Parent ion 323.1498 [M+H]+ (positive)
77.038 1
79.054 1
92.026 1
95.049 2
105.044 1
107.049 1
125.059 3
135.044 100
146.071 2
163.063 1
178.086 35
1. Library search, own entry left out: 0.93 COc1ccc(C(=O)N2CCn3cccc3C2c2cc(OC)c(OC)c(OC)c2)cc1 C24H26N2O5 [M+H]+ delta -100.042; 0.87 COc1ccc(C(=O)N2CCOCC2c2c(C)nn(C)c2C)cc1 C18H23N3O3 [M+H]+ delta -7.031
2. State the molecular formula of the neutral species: C18H18N4O2
3. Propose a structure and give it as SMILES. COc1ccc(C(=O)NCCn2ccnc2-c2cccnc2)cc1
4. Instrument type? Orbitrap ID-X
5. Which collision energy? 60% (normalized)
